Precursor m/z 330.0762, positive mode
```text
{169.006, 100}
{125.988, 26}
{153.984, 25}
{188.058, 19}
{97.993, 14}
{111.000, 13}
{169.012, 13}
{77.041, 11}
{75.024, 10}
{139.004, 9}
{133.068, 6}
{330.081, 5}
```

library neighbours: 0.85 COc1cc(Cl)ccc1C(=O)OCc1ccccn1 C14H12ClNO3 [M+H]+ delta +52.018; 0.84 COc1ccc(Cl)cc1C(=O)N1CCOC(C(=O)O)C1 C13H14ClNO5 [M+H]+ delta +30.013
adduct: [M+H]+
formula: C15H12ClN5O2
groups: amide; methoxy; benzene ring; aryl chloride
name: 5-chloro-2-methoxy-N-[4-(1H-1,2,3,4-tetrazol-1-yl)phenyl]benzamide
smiles: COc1ccc(Cl)cc1C(=O)Nc1ccc(-n2cnnn2)cc1
instrument: Bruker timsTOF Pro 2
collision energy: 40 eV
ccs: 186.1
